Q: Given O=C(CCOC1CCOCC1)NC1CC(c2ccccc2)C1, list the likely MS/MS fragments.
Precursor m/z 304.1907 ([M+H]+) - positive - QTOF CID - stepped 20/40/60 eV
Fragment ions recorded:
strong [over 30%]:
91.055 [C7H7+], 131.086 [C10H11+], 220.134 [C13H18NO2+], 232.134 [C14H18NO2+]
medium [5 to 30%]:
115.055 [C9H7+], 116.063 [C9H8+], 129.071 [C10H9+], 202.124 [C13H16NO+], 304.192 [C18H26NO3+]
weak [up to 5%]:
85.065 [C5H9O+], 90.055 [C3H8NO2+], 102.056 [C4H8NO2+], 103.055 [C8H7+], 148.113 [C10H14N+], 160.113 [C11H14N+]
Ion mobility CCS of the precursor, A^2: 184.7
